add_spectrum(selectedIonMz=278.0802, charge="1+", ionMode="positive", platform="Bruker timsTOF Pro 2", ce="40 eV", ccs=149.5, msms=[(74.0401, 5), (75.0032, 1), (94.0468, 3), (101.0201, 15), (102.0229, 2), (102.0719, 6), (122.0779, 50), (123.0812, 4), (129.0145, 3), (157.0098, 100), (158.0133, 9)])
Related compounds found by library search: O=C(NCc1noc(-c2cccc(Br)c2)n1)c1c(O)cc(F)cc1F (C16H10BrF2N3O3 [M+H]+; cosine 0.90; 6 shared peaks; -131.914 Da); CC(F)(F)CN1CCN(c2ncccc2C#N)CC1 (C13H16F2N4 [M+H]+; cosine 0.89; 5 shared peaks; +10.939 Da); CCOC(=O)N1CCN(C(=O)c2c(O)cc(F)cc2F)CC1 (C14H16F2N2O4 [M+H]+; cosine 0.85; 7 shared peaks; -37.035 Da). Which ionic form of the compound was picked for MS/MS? [M+H]+. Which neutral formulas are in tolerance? C12H11F4NO2 (+1.2 ppm), C12H14F3NOS (-6.8 ppm), C9H12FN3O6 (+6.9 ppm), C11H17FNO2PS (+10.0 ppm); 37 CHNOPSFCl formulas within 10 ppm. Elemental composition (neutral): C12H11F4NO2. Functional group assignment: amide; phenol; benzene ring; aryl fluoride. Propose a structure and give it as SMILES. O=C(c1c(O)cc(F)cc1F)N(CC(F)F)C1CC1. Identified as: N-cyclopropyl-N-(2,2-difluoroethyl)-2,4-difluoro-6-hydroxybenzamide.
